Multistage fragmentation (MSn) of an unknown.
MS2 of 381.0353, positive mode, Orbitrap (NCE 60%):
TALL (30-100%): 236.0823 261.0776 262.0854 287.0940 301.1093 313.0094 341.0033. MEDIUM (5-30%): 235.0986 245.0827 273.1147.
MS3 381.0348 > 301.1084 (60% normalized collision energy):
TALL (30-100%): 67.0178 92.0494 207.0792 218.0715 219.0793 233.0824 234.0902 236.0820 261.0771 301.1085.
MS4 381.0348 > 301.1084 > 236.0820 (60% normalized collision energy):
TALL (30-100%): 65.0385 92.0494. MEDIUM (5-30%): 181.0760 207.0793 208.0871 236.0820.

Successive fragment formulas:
C18H14BrN4O+ -(BrH)-> C18H13N4O+
{"adduct": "[M+H]+", "formula": "C18H13BrN4O", "class": "Benzodiazines", "smiles": "CC#CC(=O)Nc1ccc2ncnc(Nc3cccc(Br)c3)c2c1"}
